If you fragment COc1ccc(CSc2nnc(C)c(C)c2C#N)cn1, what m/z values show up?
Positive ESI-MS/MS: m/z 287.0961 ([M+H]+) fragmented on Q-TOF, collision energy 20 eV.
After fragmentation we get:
+++ [30-100%]:
287.0964 [C14H15N4OS+], 122.0606 [C7H8NO+]
++ [5-30%]:
254.1165, 154.0330 [C7H8NOS+], 134.0722 [C7H8N3+]
+ [0-5%]:
253.1083
CCS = 169.6
